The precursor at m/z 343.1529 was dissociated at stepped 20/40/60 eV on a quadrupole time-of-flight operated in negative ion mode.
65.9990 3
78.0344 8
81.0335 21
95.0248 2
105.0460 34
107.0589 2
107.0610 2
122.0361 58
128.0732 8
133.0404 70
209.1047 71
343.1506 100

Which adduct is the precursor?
[M-H]-
Neutral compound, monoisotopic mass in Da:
344.1597
Formulas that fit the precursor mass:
C16H20N6O3 (+1.4 ppm), C13H21FN6O4 (-1.9 ppm), C12H26ClFN4O4 (-7.2 ppm); 59 CHNOPSFCl formulas within 10 ppm
Q: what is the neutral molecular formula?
C16H20N6O3
Resolved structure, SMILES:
N(Cc1cccnc1)C(=O)Nc1cnn(CC(=O)N2CCOCC2)c1
